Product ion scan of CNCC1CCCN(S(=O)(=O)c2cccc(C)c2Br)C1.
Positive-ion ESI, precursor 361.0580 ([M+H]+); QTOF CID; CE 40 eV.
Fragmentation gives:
(168.9651 1000) [C7H6Br+]
(232.9271 724) [C7H6BrO2S+]
(275.9695 491) [C9H11BrNO2S+]
(361.0594 218) [C14H22BrN2O2S+]
(330.0162 217) [C13H17BrNO2S+]
(96.0812 158) [C6H10N+]
(82.0656 145) [C5H8N+]
(196.9722 133)
Collision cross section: 169.2
